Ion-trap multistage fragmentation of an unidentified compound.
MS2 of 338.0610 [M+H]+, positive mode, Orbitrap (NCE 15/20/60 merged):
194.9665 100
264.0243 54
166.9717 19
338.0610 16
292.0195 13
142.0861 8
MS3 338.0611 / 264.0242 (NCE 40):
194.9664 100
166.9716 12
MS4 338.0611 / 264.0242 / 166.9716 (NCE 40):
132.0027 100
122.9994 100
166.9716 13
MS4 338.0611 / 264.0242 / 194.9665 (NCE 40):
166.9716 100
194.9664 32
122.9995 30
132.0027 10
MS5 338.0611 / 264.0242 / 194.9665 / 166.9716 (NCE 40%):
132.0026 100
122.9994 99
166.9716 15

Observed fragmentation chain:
C16H17ClNO3S+, minus C3H6O2 gives C13H11ClNOS+, minus C5H7NO gives C8H4ClS+
C16H17ClNO3S+, minus C3H6O2 gives C13H11ClNOS+, minus C4H7N gives C9H4ClOS+, minus CO gives C8H4ClS+
Assigned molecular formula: C16H16ClNO3S
Structure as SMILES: CCOC(=O)C1CCCN1C(=O)c1sc2ccccc2c1Cl
